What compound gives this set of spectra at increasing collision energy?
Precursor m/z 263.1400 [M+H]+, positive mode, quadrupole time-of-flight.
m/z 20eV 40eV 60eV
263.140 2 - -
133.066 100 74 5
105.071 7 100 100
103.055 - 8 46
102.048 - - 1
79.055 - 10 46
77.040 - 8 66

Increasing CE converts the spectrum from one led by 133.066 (C9H9O+) to one led by 105.071 (C8H9+).
FRAGMENTS: 133.066 C9H9O+, 105.071 C8H9+, 103.055 C8H7+, 77.040 C6H5+
FORMULA: C14H18N2O3
SMILES: Cc1cccc(C)c1C(=O)N1CCC(O)(C(N)=O)C1
